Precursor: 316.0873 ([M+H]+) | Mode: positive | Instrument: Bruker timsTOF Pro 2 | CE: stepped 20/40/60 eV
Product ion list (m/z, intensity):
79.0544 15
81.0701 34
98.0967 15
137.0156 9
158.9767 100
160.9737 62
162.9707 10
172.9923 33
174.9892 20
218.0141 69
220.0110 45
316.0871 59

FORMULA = C15H19Cl2NO2
SMILES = O=C(CCc1ccc(Cl)cc1Cl)NC1CCC(O)CC1
